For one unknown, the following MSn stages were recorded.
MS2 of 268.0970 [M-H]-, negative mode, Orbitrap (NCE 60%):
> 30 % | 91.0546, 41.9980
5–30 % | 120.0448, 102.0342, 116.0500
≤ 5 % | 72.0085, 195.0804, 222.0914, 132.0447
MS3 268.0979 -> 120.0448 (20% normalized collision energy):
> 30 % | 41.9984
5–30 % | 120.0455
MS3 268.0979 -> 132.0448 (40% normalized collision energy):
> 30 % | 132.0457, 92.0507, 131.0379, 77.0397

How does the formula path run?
C16H14NO3- -(C9H8O2)-> C7H6NO-
C16H14NO3- -(C8H8O2)-> C8H6NO-
Question: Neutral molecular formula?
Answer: C16H15NO3
Question: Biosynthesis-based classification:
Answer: Amino acids and Peptides / Small peptides / Dipeptides
Question: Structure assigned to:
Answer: N-Benzoyl-l-phenylalanine
Question: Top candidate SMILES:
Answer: O=C(NC(Cc1ccccc1)C(=O)O)c1ccccc1
